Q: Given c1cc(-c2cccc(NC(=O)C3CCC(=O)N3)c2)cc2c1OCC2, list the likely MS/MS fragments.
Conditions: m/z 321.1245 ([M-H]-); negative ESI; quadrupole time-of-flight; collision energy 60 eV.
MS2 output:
Mid, 5–30 %: [209.0839 119.0504 208.0760 182.0727 182.0608]
High, > 30 %: [210.0927]
